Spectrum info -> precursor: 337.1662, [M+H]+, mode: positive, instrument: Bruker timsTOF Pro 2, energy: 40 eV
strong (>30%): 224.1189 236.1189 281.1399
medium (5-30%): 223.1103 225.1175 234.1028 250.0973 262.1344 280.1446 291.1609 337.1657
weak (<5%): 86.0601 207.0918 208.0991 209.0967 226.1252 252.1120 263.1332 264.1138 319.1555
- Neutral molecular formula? C19H20N4O2
- Which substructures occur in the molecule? amide; benzene ring; imidazole
- Putative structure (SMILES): CCC(=O)NCC(=O)Nc1ccc(-c2nc3ccccc3n2C)cc1
